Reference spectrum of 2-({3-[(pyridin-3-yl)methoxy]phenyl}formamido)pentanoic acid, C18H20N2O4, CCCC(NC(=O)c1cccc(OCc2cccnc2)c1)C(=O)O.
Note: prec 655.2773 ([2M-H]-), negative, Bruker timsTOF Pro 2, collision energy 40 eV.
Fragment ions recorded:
190.0873 7 C11H12NO2-
204.1030 10 C12H14NO2-
283.1460 11 C17H19N2O2-
327.1352 100 C18H19N2O4-
CCS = 252.6
